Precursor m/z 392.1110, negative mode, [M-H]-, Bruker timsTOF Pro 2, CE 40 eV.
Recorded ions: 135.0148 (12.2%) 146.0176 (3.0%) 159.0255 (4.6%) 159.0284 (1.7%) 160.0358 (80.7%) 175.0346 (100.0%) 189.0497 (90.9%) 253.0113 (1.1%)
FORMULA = C18H23N3O3S2
NAME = N-(2-methylcyclohexyl)-2-[(5-phenyl-1,3,4-thiadiazol-2-yl)methanesulfonyl]acetamide
SMILES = s1c(CS(=O)(=O)CC(=O)NC2CCCCC2C)nnc1-c1ccccc1
